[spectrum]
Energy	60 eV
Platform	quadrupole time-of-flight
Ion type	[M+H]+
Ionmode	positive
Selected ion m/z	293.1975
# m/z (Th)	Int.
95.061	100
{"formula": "C15H24N4O2", "fragments": "95.061 C5H7N2+", "smiles": "Cn1ccnc1COCC(=O)NC1CCC2(CC1)CC2N"}
